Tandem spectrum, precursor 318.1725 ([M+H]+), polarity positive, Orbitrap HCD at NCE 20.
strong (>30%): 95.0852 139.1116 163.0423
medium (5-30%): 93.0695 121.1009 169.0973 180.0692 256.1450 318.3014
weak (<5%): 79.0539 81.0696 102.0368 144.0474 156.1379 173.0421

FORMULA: C15H27NO4S
SMILES: O=S(=O)(CCC1CCOC1)NC1CCCC12CCOCC2
